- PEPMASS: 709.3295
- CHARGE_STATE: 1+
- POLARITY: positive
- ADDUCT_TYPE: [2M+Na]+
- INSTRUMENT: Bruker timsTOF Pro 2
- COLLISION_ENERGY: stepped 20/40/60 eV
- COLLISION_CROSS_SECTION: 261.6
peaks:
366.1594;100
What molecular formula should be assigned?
C19H22FN3O2
DBE:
10
